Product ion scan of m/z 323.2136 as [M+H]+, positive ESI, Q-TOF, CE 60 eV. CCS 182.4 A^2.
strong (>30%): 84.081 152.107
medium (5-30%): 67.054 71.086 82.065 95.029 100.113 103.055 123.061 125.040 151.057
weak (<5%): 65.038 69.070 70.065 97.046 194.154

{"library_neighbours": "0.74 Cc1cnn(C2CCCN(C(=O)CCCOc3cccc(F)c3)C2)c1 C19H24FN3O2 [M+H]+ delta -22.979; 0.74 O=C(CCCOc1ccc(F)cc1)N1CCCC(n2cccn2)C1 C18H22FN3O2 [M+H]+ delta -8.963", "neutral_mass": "322.2057", "candidate_formulas": "C18H27FN2O2 (+2.1 ppm), C16H32FO3P (-3.1 ppm), C16H35O2PS (-10.0 ppm); 17 CHNOPSFCl formulas within 10 ppm", "formula": "C18H27FN2O2", "fragments": "152.107 C9H14NO+, 125.040 C7H6FO+, 84.081 C5H10N+, 82.065 C5H8N+, 71.086 C5H11+", "smiles": "CCC(CC)(CN)C(=O)N1CCC(Oc2ccc(F)cc2)CC1"}
